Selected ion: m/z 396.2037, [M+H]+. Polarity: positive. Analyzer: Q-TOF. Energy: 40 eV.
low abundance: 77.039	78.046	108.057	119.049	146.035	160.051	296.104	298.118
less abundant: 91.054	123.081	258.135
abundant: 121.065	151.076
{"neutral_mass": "395.1957", "fragments": "258.135 C13H16N5O+, 151.076 C9H11O2+, 123.081 C8H11O+, 121.065 C8H9O+, 91.054 C7H7+", "formula": "C21H25N5O3", "groups": "amide, methoxy, secondary amine, benzene ring, pyridine, pyrazole", "smiles": "COc1cc(OC)ccc1Cn1ncc2cc(C(=O)N3CCCNCC3)cnc21"}
